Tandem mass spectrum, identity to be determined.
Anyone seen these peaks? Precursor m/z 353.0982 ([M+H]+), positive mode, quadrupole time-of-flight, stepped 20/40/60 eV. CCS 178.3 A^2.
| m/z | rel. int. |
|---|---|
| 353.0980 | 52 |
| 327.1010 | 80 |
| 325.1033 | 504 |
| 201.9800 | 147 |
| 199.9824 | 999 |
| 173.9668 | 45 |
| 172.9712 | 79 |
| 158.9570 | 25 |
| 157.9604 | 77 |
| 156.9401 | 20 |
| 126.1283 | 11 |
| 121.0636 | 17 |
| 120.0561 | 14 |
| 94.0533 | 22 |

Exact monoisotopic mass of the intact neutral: 352.0899
Deduce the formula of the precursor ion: C15H22BrN4O+
Fragment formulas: 325.1033 C14H22BrN4+; 199.9824 C6H7BrN3+; 173.9668 C4H5BrN3+
m/z 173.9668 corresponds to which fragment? C4H5BrN3+
Which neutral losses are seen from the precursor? CO (carbon monoxide) to 325.1033
Elemental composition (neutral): C15H21BrN4O
Degree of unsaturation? 7
functional_groups: lactam, aniline nitrogen, piperazine, pyrimidine, aryl bromide
Can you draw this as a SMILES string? O=C1NCCN(c2ncc(Br)cn2)C1CC1CCCCC1
